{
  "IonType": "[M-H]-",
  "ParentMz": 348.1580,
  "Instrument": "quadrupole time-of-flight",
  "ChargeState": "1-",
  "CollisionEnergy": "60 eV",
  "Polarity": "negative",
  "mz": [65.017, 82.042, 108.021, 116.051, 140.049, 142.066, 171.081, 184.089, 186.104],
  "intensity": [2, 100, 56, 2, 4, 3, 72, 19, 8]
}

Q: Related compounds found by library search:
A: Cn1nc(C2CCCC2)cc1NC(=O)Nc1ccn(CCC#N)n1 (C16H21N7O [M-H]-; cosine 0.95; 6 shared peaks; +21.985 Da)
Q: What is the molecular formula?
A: C18H19N7O
Q: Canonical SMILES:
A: Cc1ccccc1-c1cc(NC(=O)Nc2ccn(CCC#N)n2)n(C)n1
